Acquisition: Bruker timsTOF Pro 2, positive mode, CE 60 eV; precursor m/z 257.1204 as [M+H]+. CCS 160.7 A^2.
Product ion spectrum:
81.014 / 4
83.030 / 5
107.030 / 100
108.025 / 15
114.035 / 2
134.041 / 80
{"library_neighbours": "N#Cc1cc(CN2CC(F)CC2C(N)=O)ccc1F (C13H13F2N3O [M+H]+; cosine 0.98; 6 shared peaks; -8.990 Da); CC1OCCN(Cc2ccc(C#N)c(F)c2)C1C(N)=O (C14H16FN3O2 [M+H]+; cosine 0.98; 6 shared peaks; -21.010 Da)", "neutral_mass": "256.1124", "formula": "C14H13FN4", "precursor_ion": "C14H14FN4+", "fragments": "134.041 C8H5FN+, 107.030 C7H4F+", "smiles": "n1cccn1C1CN(Cc2ccc(C#N)cc2F)C1"}
